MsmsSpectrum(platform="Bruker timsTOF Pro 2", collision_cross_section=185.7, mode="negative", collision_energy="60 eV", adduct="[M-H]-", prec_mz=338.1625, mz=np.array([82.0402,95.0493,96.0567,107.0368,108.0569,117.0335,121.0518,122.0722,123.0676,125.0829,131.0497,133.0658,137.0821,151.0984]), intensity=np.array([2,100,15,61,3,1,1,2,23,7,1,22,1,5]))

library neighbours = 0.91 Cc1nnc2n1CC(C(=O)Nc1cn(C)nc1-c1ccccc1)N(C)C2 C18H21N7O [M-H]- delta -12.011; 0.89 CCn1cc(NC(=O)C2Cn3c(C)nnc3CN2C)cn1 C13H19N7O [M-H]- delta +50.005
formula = C18H21N5O2
precursor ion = C18H20N5O2-
groups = amide, tertiary amine, benzene ring, furan
smiles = Cc1c(CNC(=O)C2Cn3c(C)nnc3CN2C)oc2ccccc12
